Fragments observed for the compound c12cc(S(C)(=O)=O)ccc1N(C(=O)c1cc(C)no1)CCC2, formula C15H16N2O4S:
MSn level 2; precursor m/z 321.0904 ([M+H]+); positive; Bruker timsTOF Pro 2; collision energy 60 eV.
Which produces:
|| mass || abundance [%] ||
|| 82.0296 || 64 ||
|| 103.0421 || 13 ||
|| 110.0239 || 17 ||
|| 115.0544 || 35 ||
|| 116.0618 || 17 ||
|| 117.0580 || 72 ||
|| 117.0711 || 20 ||
|| 130.0658 || 100 ||
|| 131.0372 || 10 ||
|| 132.0443 || 26 ||
|| 132.0812 || 65 ||
|| 141.0572 || 11 ||
|| 142.0650 || 14 ||
|| 144.0448 || 24 ||
|| 144.0815 || 38 ||
|| 159.0685 || 10 ||
CCS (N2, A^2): 176.8
